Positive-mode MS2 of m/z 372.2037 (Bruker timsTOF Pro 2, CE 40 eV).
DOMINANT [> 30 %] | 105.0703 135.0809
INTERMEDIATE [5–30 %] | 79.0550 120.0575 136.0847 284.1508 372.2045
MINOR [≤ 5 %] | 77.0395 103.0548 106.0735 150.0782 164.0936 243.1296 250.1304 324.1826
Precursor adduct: [M+H]+. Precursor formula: C19H26N5O3+. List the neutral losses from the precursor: C4H8O2 (C4H8O2) to 284.1508. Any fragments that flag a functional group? 77.0395 = phenyl. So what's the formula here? C19H25N5O3. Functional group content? alcohol, methoxy, aniline nitrogen, benzene ring, imidazole, pyrimidine. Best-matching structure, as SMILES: COc1ccccc1CCN(C)c1ncnc2c1ncn2C(CO)C(C)O.
